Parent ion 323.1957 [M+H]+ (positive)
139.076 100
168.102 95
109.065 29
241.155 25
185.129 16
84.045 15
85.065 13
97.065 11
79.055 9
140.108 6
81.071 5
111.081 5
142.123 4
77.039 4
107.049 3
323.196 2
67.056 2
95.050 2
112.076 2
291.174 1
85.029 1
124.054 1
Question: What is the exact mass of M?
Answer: 322.1893
Question: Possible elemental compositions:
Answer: C15H28F2N2OS (-1.9 ppm), C17H26N2O4 (-2.6 ppm), C10H26N8O2S (-4.7 ppm), C18H24F2N2O (+8.5 ppm), C12H26N4O6 (+9.9 ppm); 24 CHNOPSFCl formulas within 10 ppm
Question: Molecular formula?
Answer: C17H26N2O4
Question: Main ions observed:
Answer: 241.155 C12H21N2O3+; 185.129 C9H17N2O2+; 168.102 C9H14NO2+; 139.076 C8H11O2+; 109.065 C7H9O+
Question: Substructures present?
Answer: methoxy; urea; furan
Question: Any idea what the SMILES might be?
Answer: COCC(NC(=O)N1CCCOC2CCCC21)c1ccc(C)o1
Question: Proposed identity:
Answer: N-[2-methoxy-1-(5-methylfuran-2-yl)ethyl]-octahydro-2H-cyclopenta[b][1,4]oxazepine-5-carboxamide
Question: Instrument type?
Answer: Bruker timsTOF Pro 2
Question: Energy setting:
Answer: 20/40/60 eV combined
Question: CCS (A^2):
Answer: 175.1
